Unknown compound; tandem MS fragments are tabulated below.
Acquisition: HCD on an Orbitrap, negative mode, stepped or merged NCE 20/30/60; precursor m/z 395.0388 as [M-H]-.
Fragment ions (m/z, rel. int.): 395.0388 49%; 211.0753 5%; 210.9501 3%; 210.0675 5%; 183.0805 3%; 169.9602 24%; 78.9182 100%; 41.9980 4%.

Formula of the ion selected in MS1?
C20H16BrN2O2-
Main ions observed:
211.0753 C14H11O2-; 210.0675 C14H10O2-; 169.9602 C6H5BrN-; 78.9182 Br-; 41.9980 CNO-
Telltale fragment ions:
78.9182 = bromide, 41.9980 = cyanate
Candidate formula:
C20H17BrN2O2
From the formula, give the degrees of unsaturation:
13
Q: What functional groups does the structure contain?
amide, alcohol, aniline nitrogen, benzene ring, aryl bromide
Putative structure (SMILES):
O=C(NNc1ccccc1Br)C(O)(c1ccccc1)c1ccccc1
So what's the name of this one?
N'-(2-bromophenyl)-2-hydroxy-2,2-diphenylacetohydrazide
